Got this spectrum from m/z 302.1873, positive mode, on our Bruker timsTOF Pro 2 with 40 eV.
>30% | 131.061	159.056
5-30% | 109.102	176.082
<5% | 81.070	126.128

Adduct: [M+H]+. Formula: C17H23N3O2. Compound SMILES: C1(O)CCCCC1CCNC(=O)Cc1ccc2[nH]ncc2c1. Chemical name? rac-N-{2-[(1R,2R)-2-hydroxycyclohexyl]ethyl}-2-(1H-indazol-5-yl)acetamide.
